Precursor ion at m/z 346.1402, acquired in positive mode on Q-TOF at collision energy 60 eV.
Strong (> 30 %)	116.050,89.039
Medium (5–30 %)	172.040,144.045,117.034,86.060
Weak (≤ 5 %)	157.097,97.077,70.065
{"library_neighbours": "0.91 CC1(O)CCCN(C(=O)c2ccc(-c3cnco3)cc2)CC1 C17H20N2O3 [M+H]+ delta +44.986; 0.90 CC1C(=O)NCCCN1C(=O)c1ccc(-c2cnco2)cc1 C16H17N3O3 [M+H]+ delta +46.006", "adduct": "[M+H]+", "candidate_formulas": "C17H19N3O5 (+1.3 ppm), C15H24FN3OS2 (-4.5 ppm), C17H28ClNS2 (-6.5 ppm), C11H24ClN3O7 (+7.7 ppm), C13H20F5N3S (+9.0 ppm); 66 CHNOPSFCl formulas within 10 ppm", "formula": "C17H19N3O5", "precursor_ion": "C17H20N3O5+", "smiles": "o1cncc1-c1ccc(C(=O)N(CCNC(C)=O)C(C)C(=O)O)cc1"}
